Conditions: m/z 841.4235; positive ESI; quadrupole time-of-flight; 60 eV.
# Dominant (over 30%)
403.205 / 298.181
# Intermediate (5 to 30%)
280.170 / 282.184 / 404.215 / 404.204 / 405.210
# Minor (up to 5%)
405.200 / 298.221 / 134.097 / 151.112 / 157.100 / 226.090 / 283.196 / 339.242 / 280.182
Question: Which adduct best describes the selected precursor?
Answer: [2M+H]+
Question: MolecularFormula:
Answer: C22H32N2O4S
Question: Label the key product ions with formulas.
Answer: 403.205 C22H31N2O3S+, 298.181 C19H24NO2+, 280.170 C19H22NO+, 151.112 C10H15O+, 134.097 C9H12N+
Question: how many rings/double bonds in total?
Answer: 8
Question: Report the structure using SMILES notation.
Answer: CC(C)NS(=O)(=O)Cc1ccc(CNC(=O)C23CC4CC(CC(O)(C4)C2)C3)cc1
